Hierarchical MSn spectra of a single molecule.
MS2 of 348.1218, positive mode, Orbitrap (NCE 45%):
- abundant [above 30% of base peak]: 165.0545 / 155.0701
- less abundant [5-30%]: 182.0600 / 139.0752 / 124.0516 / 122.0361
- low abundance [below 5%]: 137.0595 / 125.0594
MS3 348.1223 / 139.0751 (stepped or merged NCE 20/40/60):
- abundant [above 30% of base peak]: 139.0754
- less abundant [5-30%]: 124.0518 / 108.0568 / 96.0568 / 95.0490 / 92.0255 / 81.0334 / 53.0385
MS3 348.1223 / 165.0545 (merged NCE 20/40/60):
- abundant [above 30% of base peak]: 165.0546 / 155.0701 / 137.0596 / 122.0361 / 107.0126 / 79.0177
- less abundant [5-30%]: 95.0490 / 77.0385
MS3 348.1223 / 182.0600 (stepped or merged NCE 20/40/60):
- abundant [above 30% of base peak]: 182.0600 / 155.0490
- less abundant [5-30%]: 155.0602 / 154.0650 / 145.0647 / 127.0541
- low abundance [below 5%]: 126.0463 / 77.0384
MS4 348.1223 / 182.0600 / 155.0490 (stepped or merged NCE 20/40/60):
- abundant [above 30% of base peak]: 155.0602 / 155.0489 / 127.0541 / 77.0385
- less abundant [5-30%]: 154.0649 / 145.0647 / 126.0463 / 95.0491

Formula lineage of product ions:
C21H18NO4+, minus C13H7NO2 gives C8H11O2+
C21H18NO4+, minus C12H9NO gives C9H9O3+
C21H18NO4+, minus C9H10O3 gives C12H8NO+, minus CHN gives C11H7O+
1. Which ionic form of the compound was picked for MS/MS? [M+H]+
2. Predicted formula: C21H17NO4
3. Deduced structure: c1(OC)cc(OC)cc(C(=O)Nc2ccc3c(c2)oc2ccccc23)c1
